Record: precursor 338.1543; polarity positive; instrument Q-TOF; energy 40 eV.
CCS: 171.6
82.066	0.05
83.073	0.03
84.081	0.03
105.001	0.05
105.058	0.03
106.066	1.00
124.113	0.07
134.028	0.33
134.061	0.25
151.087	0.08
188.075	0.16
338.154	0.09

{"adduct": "[M+H]+", "neutral_mass": "337.1460", "formula": "C16H23N3O3S", "smiles": "O=C(CCc1ccncc1)NC1CCN(S(=O)(=O)C2CC2)CC1"}
